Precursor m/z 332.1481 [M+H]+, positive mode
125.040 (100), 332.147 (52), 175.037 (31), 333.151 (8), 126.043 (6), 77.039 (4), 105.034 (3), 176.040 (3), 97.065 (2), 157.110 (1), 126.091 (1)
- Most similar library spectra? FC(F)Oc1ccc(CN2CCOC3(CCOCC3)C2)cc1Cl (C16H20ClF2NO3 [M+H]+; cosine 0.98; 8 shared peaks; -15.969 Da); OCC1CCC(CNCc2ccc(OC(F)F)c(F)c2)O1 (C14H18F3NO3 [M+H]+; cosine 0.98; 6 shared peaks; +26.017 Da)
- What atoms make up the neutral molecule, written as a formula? C16H20F3NO3
- Fragmentation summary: 175.037 C8H6F3O+; 125.040 C7H6FO+
- SMILES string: Fc1cc(CN2CCOC3(CCOCC3)C2)ccc1OC(F)F
- MS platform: Bruker timsTOF Pro 2
- CE: stepped 20/40/60 eV
- CCS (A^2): 175.9
